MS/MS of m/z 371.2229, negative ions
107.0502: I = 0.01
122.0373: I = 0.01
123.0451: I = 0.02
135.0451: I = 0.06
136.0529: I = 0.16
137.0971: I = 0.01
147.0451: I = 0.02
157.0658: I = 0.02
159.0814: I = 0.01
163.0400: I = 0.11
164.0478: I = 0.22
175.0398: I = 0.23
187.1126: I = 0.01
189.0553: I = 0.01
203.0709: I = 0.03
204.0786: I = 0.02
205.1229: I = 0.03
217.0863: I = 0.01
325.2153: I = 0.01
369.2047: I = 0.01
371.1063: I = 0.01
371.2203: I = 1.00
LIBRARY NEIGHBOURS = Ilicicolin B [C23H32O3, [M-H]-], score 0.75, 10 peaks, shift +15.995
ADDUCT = [M-H]-
NEUTRAL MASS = 372.2301
FORMULA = C23H32O4
FRAGMENTS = 164.0478 C9H8O3-, 163.0400 C9H7O3-, 136.0529 C8H8O2-
CLASS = Organic oxygen compounds > Organooxygen compounds > Carbonyl compounds
GROUPS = ketone, aldehyde, phenol, benzene ring
NAME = LL-Z1272.Episilon
SMILES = CC(=CCc1c(O)cc(C)c(C=O)c1O)CCC1(C)C(C)CCC(=O)C1C
INSTRUMENT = Orbitrap ID-X
COLLISION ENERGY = stepped or merged NCE 20/60
